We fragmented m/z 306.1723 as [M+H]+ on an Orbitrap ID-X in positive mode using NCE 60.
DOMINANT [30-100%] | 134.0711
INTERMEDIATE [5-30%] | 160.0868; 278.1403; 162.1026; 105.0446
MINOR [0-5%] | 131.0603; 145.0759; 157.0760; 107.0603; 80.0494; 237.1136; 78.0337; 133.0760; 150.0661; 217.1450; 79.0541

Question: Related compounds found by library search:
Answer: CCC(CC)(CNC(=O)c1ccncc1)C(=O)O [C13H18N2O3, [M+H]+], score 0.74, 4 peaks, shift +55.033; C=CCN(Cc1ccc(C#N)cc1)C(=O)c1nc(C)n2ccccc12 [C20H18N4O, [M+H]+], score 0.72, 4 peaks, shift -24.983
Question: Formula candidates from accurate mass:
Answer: C15H20FN5O (-0.5 ppm), C17H24ClN3 (-2.8 ppm), C18H19N5 (+3.2 ppm), C14H24FNO5 (+3.8 ppm); 9 CHNOPSFCl formulas within 5 ppm
Question: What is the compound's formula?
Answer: C18H19N5
Question: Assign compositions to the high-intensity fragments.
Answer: 278.1403 C16H16N5+; 162.1026 C9H12N3+; 160.0868 C9H10N3+; 134.0711 C7H8N3+; 105.0446 C6H5N2+
Question: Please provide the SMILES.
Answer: c1ccc2c(c1)ncn2C1CN(c2cc(C3CCC3)ncn2)C1
